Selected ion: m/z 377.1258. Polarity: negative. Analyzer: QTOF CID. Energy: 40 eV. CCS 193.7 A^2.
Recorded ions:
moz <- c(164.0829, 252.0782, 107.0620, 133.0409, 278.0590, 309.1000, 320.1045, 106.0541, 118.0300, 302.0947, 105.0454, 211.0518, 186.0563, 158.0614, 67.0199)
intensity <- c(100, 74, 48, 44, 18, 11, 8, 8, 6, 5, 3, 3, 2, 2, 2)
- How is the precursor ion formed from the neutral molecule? [M-H]-
- Suggest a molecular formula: C20H18N4O4
- Any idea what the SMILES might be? CNC(=O)Nc1ccc(NC(=O)c2ccccc2NC(=O)c2ccco2)cc1
